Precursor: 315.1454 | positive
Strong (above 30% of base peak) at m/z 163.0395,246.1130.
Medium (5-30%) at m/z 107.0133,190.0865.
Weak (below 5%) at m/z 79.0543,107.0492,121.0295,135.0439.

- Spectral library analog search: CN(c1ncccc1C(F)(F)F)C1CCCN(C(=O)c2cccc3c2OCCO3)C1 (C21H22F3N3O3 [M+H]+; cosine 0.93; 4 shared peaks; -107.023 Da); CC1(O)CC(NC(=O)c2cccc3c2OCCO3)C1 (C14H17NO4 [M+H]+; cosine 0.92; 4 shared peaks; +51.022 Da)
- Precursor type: [M+H]+
- Neutral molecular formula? C16H18N4O3
- Which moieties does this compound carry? amide; benzene ring; pyrrolidine
- Structure, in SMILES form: O=C(c1cccc2c1OCCO2)N1CCCC1Cn1ccnn1
- Record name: 1-{[(2S)-1-(2,3-dihydro-1,4-benzodioxine-5-carbonyl)pyrrolidin-2-yl]methyl}-1H-1,2,3-triazole
- MS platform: Bruker timsTOF Pro 2
- CE: 40 eV
- Collision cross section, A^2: 171.2
